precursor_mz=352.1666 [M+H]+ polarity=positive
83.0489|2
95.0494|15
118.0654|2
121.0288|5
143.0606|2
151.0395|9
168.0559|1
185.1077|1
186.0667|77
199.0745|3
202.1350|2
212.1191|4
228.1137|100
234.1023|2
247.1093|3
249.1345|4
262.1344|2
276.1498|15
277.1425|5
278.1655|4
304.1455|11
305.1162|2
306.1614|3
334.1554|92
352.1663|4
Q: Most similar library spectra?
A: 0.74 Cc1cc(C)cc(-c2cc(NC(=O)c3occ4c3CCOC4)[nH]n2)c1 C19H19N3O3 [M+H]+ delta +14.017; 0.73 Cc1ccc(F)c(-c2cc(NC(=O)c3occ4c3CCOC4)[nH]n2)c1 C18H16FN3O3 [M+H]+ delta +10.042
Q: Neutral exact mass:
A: 351.1583
Q: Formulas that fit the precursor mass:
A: C11H23FN7O3P (+2.6 ppm), C20H21N3O3 (+2.9 ppm), C16H27ClFNO4 (-5.5 ppm); 52 CHNOPSFCl formulas within 10 ppm
Q: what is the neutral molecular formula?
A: C20H21N3O3
Q: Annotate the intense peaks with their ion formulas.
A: 334.1554 C20H20N3O2+, 276.1498 C18H18N3+, 228.1137 C13H14N3O+, 186.0667 C10H8N3O+, 95.0494 C6H7O+
Q: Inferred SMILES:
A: CCCc1ccc(-c2cc(NC(=O)c3occ4c3CCOC4)[nH]n2)cc1
Q: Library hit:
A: N-[3-(4-propylphenyl)-1H-pyrazol-5-yl]-4H,6H,7H-furo[3,4-c]pyran-1-carboxamide
Q: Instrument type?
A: Bruker timsTOF Pro 2
Q: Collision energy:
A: 40 eV
Q: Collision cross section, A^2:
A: 196.0
